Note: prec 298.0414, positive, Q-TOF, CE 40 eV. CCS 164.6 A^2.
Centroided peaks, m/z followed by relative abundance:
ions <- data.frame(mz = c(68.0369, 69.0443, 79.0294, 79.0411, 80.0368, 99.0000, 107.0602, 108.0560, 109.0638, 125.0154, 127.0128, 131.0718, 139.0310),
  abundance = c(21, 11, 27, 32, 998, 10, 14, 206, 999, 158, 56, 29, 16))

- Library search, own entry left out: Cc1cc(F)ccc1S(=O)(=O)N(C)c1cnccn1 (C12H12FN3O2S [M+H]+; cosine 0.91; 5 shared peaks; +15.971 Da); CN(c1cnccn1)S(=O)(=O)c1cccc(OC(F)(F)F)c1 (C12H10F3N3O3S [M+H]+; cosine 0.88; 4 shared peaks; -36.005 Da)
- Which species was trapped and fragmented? [M+H]+
- Assigned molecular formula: C12H12ClN3O2S
- Ion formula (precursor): C12H13ClN3O2S+
- Label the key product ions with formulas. 125.0154 C7H6Cl+, 108.0560 C5H6N3+, 80.0368 C4H4N2+
- Structure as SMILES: Cc1c(Cl)cccc1S(=O)(=O)N(C)c1cnccn1
